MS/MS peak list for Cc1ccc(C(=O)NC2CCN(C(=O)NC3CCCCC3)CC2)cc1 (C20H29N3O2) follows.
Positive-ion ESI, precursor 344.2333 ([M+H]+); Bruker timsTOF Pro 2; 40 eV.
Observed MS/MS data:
Minor (≤ 5 %)	152.1075,203.1184,273.1600
Moderate (5–30 %)	84.0814,86.0972,112.0759,146.0970,191.1185
Major (> 30 %)	126.1282,154.1231,344.2349
Ion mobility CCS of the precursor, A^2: 183.9
